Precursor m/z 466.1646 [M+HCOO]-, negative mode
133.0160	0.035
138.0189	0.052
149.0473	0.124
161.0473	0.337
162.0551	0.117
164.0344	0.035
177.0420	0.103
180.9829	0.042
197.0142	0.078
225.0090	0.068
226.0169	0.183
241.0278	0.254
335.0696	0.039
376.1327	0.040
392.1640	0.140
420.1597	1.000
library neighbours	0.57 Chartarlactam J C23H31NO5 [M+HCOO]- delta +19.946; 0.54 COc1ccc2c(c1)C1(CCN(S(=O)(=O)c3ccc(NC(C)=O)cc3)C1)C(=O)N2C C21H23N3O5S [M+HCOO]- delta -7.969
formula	C20H27N3O5S
fragments	392.1640 C19H26N3O4S-, 241.0278 C9H9N2O4S-, 226.0169 C9H8NO4S-, 161.0473 C9H7NO2-, 149.0473 C8H7NO2-
smiles	CC1Oc2ccc(S(=O)(=O)N3CCC(C(=O)NC4CCCC4)CC3)cc2NC1=O
instrument	Orbitrap ID-X
collision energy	stepped or merged NCE 15/20/60
